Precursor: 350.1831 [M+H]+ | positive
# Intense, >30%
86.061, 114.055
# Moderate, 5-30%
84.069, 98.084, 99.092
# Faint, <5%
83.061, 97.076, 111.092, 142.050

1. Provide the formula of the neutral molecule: C16H23N5O4
2. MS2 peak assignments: 114.055 C5H8NO2+; 99.092 C5H11N2+; 98.084 C5H10N2+; 86.061 C4H8NO+; 84.069 C4H8N2+
3. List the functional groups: amide; lactam; tertiary amine; piperazine; morpholine
4. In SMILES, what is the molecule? CN1CCN(C(=O)CN2CCOCC2=O)CC1c1nc(C2CC2)no1
5. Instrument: Bruker timsTOF Pro 2
6. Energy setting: 60 eV
7. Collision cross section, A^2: 182.8
